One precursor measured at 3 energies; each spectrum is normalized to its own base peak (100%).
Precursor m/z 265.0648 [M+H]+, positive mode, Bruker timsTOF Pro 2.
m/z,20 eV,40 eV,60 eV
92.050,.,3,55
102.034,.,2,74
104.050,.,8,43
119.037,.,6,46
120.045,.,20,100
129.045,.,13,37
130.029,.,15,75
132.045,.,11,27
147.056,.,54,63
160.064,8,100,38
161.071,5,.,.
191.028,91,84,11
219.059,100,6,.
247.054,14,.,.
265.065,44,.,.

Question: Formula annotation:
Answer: C12H12N2O3S
Question: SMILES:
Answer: CC(SCc1nc2ccccc2c(=O)[nH]1)C(=O)O
